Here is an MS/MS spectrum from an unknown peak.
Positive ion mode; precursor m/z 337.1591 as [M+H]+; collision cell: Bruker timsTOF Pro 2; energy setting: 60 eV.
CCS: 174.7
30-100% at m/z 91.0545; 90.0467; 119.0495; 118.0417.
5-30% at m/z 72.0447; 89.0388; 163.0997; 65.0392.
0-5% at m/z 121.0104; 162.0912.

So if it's [M+H]+, the molecule itself is 337.1591 - 1.0073 = 336.1518 Da.
Mass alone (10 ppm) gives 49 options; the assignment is C17H24N2O3S, error +3.2 ppm, RDBE 7.
Formulas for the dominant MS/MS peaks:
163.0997 C10H13NO+, loss of C7H12NO2S
119.0495 C8H7O+, loss of C9H18N2O2S
118.0417 C8H6O+, loss of C9H19N2O2S
91.0545 C7H7+, loss of C10H18N2O3S; benzyl/tropylium
90.0467 C7H6+, loss of C10H19N2O3S
89.0388 C7H5+, loss of C10H20N2O3S
72.0447 C3H6NO+, loss of C14H19NO2S
Taken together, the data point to 3-{[(cyclopentylcarbamoyl)methanesulfinyl]methyl}-N,N-dimethylbenzamide (C17H24N2O3S; CN(C)C(=O)c1cccc(CS(=O)CC(=O)NC2CCCC2)c1).
